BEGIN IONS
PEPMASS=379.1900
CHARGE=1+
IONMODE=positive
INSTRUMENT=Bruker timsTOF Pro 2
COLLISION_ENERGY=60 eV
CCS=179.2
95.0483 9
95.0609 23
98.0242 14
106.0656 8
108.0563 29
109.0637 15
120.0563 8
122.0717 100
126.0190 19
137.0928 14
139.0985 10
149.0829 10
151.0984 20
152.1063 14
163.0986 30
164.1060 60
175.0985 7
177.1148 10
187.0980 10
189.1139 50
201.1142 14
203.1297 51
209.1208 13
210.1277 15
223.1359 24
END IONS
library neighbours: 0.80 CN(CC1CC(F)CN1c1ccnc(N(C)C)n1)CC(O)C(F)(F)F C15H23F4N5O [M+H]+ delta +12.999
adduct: [M+H]+
formula: C17H23FN6O3
precursor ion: C17H24FN6O3+
smiles: COc1cc(C(=O)N(C)CC2CC(F)CN2c2ccnc(N(C)C)n2)on1
